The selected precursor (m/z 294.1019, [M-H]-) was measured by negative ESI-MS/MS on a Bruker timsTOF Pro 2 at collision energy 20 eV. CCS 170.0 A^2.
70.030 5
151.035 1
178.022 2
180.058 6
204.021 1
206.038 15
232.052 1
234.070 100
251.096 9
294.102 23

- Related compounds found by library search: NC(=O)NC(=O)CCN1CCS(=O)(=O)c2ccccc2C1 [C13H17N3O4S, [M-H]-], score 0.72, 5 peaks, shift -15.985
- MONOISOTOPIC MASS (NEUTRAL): 295.1088
- Candidate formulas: C14H18ClN3O2 (+1.4 ppm), C7H14F5N5O2 (+8.2 ppm), C12H17ClF3N3 (+9.7 ppm); 32 CHNOPSFCl formulas within 10 ppm
- What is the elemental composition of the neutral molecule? C14H18ClN3O2
- Output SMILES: NC(=O)NC(=O)CCN(Cc1ccc(Cl)cc1)C1CC1
- What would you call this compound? (3-{[(4-chlorophenyl)methyl](cyclopropyl)amino}propanoyl)urea
